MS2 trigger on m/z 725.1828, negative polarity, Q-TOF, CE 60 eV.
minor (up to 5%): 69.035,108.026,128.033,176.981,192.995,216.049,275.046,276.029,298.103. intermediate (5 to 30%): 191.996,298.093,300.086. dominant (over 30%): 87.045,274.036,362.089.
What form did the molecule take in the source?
[2M-H]-
What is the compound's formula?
C15H19F2NO5S
Molecular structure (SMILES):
C1CC(O)(C(C)(C)C(=O)O)CCN1S(=O)(=O)c1cc(F)cc(F)c1
